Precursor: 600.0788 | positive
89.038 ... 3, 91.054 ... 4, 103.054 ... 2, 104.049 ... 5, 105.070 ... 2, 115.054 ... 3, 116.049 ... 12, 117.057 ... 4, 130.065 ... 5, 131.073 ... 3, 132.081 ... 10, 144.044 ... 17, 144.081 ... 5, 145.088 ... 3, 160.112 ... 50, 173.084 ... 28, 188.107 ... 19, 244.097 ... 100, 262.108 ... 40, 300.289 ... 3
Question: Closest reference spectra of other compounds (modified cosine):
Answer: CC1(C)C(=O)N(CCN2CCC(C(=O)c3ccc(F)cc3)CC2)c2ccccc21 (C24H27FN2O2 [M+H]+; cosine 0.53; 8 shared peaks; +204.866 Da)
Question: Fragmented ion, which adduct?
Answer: [M+H]+
Question: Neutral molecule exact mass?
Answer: 599.0726
Question: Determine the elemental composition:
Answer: C27H26BrN3O6S
Question: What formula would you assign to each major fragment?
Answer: 244.097 C14H14NO3+; 188.107 C12H14NO+; 173.084 C11H11NO+; 160.112 C11H14N+; 144.081 C10H10N+; 144.044 C9H6NO+; 104.049 C7H6N+; 91.054 C7H7+
Question: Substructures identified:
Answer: amide, sulfone, aniline nitrogen, benzene ring, piperazine, aryl bromide
Question: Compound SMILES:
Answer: CCN(CC)c1ccc2cc(C(=O)N3CCN(C(=O)C4=Cc5c(Br)cccc5S4(=O)=O)CC3)c(=O)oc2c1
Question: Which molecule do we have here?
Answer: STAT3-IN-3
Question: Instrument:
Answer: Orbitrap ID-X, MSn scans merged into one pseudo-MS2
Question: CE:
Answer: NCE 15/20/40/60 merged
